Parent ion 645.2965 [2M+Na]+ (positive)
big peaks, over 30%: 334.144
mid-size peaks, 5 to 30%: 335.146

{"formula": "C16H22FNO4", "instrument": "Bruker timsTOF Pro 2", "collision_energy": "stepped 20/40/60 eV", "ccs": "248.6"}
